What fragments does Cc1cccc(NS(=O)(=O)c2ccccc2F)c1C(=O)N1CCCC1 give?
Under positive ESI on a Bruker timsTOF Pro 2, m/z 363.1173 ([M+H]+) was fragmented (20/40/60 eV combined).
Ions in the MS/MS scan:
<m_z>292.0442 227.0746 133.0527 72.0808 363.1173 228.0815 106.0416 198.0719 226.0668 105.0338 213.0587 104.0497</m_z>
<intensity>100 79 72 59 50 42 27 17 13 12 9 8</intensity>
<ion>"C14H11FNO3S+" "" "C8H7NO+" "C4H10N+" "C18H20FN2O3S+" "" "" "" "" "C7H5O+" "" "C7H6N+"</ion>
